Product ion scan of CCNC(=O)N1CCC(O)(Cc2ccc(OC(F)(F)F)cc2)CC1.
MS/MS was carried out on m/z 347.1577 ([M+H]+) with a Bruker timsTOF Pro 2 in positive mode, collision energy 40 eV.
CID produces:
{"mz": [175.0376, 189.0529, 201.0532, 213.0530, 214.0512, 216.0640, 229.0841, 258.1113], "int": [698, 201, 292, 235, 238, 903, 572, 999], "assignment": ["C8H6F3O+", "C9H8F3O+", "C10H8F3O+", "C11H8F3O+", "", "C10H9F3NO+", "C12H12F3O+", "C15H16NO3+"]}
